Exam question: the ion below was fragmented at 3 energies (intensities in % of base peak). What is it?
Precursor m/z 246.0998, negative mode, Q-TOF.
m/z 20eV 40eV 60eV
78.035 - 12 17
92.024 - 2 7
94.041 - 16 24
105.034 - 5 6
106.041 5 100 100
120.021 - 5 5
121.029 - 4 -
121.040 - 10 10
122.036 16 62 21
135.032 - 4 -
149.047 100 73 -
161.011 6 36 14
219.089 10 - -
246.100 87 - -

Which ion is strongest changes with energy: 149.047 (C6H5N4O-) at the low end, 106.041 (C5H4N3-) at the high end.
{"adduct": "[M-H]-", "fragments": "149.047 C6H5N4O-, 122.036 C5H4N3O-, 106.041 C5H4N3-, 94.041 C4H4N3-, 78.035 C5H4N-", "formula": "C11H13N5O2", "smiles": "Cc1noc2ncnc(N(CC(N)=O)C3CC3)c12"}
